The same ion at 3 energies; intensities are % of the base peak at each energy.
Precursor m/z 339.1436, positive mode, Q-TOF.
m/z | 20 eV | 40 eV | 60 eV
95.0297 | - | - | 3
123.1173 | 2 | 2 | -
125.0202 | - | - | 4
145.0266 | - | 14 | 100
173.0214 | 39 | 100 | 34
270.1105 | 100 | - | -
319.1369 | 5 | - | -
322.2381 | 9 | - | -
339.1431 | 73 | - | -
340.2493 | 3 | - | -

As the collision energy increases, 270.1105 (C14H15F3NO+) gives way to 145.0266 (C7H4F3+) as the dominant ion.
Question: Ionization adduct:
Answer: [M+H]+
Question: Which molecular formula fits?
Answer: C16H17F3N4O
Question: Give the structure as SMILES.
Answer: O=C(c1ccc(C(F)F)c(F)c1)N1CCC(Cn2cncn2)CC1
